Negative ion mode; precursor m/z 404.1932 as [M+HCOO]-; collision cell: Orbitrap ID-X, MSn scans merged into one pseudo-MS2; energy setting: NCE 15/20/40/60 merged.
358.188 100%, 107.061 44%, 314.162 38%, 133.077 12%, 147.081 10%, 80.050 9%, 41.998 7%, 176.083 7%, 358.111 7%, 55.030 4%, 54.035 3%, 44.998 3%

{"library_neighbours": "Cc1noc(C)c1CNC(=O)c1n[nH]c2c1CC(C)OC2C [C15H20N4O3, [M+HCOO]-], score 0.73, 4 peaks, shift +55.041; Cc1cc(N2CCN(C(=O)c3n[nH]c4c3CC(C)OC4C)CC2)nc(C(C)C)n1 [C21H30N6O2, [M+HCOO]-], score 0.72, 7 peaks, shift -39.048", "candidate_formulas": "C14H29F3N3O2P (+0.1 ppm), C18H25N5O3 (-2.1 ppm), C17H33Cl2F2N (-2.3 ppm), C11H30N5O6P (+4.5 ppm); 22 CHNOPSFCl formulas within 5 ppm", "formula": "C18H25N5O3", "groups": "amide, piperidine, pyrazole", "smiles": "n1[nH]c2c(c1C(=O)N1CCC(C)(c3nc(C)no3)CC1)CC(C)OC2C"}
